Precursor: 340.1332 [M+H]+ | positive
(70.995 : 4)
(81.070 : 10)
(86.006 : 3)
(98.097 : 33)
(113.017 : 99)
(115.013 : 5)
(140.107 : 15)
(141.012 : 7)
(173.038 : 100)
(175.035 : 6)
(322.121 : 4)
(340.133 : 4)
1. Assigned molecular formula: C15H21N3O4S
2. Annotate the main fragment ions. 322.121 C15H20N3O3S+; 141.012 C5H5N2OS+; 140.107 C8H14NO+; 113.017 C4H5N2S+; 98.097 C6H12N+; 81.070 C6H9+
3. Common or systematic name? methyl 2-[2-(2-cyclopentyl-2-acetamidoacetamido)-1,3-thiazol-4-yl]acetate
4. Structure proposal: N(C(=O)C(NC(C)=O)C1CCCC1)c1nc(CC(=O)OC)cs1
5. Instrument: Bruker timsTOF Pro 2
6. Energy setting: 20/40/60 eV combined
7. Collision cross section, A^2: 182.6
